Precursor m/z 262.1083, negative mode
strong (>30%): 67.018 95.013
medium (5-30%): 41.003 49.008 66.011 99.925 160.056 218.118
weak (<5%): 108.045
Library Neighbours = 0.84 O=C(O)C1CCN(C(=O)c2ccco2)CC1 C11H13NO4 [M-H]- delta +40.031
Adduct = [M-H]-
Candidate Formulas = C14H17NO4 (-0.7 ppm), C8H18N5O3P (+3.2 ppm), C7H17N7O2S (-3.3 ppm), C9H17F4NO3 (+4.3 ppm), C15H18FNS (+4.5 ppm); 7 CHNOPSFCl formulas within 5 ppm
Formula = C14H17NO4
Neutral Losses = CO2 (carbon dioxide) to 218.118
Groups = carboxylic acid; amide; pyrrolidine; furan
Smiles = O=C(O)C1CC2CCCCC2N1C(=O)c1ccco1
Instrument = Orbitrap ID-X
Collision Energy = 60% (normalized)
